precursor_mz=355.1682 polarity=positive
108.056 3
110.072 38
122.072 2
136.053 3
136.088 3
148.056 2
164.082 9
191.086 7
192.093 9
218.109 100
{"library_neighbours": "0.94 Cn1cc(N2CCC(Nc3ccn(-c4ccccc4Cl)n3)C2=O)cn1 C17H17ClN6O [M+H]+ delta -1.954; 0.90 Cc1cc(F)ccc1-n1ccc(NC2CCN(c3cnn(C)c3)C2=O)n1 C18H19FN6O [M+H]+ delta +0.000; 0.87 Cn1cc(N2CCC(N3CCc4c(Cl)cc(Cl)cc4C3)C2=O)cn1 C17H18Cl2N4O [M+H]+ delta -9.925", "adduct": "[M+H]+", "candidate_formulas": "C18H19FN6O (+1.4 ppm), C17H29ClF2OS (+3.8 ppm), C14H28Cl2N4O2 (+5.6 ppm), C16H29Cl2FN2O (-9.0 ppm); 60 CHNOPSFCl formulas within 10 ppm", "formula": "C18H19FN6O", "precursor_ion": "C18H20FN6O+", "fragments": "218.109 C12H13FN3+, 192.093 C10H11FN3+, 164.082 C8H10N3O+, 110.072 C5H8N3+", "rdbe": "12", "groups": "lactam, benzene ring, pyrazole, aryl fluoride", "smiles": "Cc1cc(NC2CCN(c3cnn(C)c3)C2=O)nn1-c1cccc(F)c1", "instrument": "Bruker timsTOF Pro 2", "collision_energy": "40 eV", "ccs": "187.2"}
